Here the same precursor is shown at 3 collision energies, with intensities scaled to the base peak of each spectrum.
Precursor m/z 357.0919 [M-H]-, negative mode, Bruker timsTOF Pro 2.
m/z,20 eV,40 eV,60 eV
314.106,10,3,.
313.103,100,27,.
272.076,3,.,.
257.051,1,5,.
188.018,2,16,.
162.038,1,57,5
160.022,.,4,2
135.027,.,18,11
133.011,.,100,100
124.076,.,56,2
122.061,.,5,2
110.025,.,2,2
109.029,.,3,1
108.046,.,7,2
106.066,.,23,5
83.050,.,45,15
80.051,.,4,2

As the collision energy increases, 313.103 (C17H17N2O2S-) gives way to 133.011 (C8H5S-) as the dominant ion.
Fragments: 313.103 C17H17N2O2S-; 188.018 C10H6NOS-; 162.038 C9H8NS-; 135.027 C8H7S-; 133.011 C8H5S-; 124.076 C7H10NO-; 106.066 C7H8N-
Formula: C18H18N2O4S
Smiles: Cc1noc(C)c1C(C)C(=O)NCc1c(C(=O)O)sc2ccccc12
